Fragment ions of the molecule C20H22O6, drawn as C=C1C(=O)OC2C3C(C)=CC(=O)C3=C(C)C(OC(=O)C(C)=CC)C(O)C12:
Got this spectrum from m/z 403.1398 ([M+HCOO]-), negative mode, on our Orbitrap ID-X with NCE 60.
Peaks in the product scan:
mz,intensity
44.9978,100
99.0449,8
170.0733,3
185.0967,5
198.0679,6
213.0914,6
